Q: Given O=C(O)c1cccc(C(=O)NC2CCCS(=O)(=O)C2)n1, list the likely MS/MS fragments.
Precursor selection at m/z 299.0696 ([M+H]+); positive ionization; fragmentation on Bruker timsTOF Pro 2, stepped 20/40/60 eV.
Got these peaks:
{94.0295 25 / 122.0245 30 / 133.0328 9 / 149.0354 10 / 203.0822 6 / 253.0649 27 / 281.0590 38 / 299.0695 100}
